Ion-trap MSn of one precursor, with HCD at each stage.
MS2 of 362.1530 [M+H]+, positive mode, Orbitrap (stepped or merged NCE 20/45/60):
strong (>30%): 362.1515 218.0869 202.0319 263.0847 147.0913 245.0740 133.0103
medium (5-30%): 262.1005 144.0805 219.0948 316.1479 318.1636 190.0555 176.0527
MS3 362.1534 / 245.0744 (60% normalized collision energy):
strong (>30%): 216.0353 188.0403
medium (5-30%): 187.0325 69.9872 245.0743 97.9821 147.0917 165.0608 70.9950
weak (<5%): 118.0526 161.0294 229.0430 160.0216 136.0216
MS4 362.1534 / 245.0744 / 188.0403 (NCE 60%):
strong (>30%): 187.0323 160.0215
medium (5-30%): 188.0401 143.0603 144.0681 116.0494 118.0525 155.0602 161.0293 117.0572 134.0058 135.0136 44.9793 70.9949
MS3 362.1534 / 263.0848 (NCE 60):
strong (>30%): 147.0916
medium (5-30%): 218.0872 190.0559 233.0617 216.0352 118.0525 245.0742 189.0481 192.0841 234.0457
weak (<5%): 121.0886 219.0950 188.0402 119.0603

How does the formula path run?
C18H24N3O3S+, minus C5H11NO2 gives C13H13N2OS+, minus C3H5O gives C10H8N2S+
Formula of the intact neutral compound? C18H23N3O3S. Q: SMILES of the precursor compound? CCCc1cc(-c2nc(CC(=O)NC(C(=O)O)C(C)C)cs2)ccn1.
